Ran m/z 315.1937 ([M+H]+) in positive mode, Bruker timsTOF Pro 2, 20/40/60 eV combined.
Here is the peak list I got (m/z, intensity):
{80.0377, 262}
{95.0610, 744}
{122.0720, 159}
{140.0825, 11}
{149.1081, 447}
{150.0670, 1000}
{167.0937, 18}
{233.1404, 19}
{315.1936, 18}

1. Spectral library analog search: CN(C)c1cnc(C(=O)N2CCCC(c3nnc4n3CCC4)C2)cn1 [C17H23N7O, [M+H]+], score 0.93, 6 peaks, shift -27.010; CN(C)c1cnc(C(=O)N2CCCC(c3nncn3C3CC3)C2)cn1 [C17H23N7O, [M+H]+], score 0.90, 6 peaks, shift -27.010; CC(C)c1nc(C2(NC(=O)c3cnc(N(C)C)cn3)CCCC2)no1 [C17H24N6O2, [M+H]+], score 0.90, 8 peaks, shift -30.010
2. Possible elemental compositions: C15H26F4O2 (-1.5 ppm), C16H22N6O (+2.9 ppm), C12H28ClFN4O2 (-6.6 ppm); 23 CHNOPSFCl formulas within 10 ppm
3. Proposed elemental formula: C16H22N6O
4. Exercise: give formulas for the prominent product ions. 150.0670 C7H8N3O+, 149.1081 C9H13N2+, 95.0610 C5H7N2+
5. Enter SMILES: CN(C)c1cnc(C(=O)N2CCCCC2c2cnn(C)c2)cn1
